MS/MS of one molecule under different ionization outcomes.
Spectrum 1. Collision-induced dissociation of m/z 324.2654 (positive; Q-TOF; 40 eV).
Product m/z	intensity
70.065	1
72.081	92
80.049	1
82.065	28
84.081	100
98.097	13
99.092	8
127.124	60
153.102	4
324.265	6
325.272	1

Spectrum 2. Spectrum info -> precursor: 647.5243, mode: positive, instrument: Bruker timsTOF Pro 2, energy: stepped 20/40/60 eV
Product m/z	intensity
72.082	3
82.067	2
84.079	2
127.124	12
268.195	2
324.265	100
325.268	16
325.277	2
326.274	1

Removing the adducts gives 323.2581 from 324.2654 as [M+H]+, 323.2585 from 647.5243 as [2M+H]+.
- Formula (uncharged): C18H33N3O2
- Peak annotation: from the [2M+H]+ precursor, 324.265 C18H34N3O2+; 127.124 C7H15N2+
- Structure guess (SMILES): CC(C)(C)OC1CC(CCNC(=O)N2CCN3CCC2CC3)C1
